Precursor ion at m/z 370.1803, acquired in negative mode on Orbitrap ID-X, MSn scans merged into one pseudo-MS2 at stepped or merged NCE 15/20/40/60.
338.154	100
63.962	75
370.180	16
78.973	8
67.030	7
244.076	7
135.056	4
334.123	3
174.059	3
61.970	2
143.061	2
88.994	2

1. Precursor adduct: [M-H]-
2. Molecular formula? C17H29N3O4S
3. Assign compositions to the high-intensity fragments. 338.154 C16H24N3O3S-, 244.076 C9H14N3O3S-, 135.056 C7H7N2O-, 78.973 HNO2S-, 67.030 C3H3N2-, 63.962 O2S-
4. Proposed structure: COC1(CS(=O)(=O)NC2CC(Cn3cccn3)CC2O)CCCCC1
